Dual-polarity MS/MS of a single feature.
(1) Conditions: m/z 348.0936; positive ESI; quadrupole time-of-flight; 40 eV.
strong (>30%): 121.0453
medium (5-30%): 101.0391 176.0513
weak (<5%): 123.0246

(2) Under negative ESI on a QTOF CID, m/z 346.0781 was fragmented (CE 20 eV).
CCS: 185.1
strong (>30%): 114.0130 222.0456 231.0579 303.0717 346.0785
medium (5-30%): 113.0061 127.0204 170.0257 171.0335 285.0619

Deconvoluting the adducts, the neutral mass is 347.0863 from 348.0936 as [M+H]+; 347.0854 from 346.0781 as [M-H]-.
formula	C15H14FN5O2S
fragments	from the [M+H]+ precursor, 176.0513 C10H7FNO+
smiles	Cc1nnc(SCc2ncc(-c3cccc(F)c3)o2)n1CC(N)=O
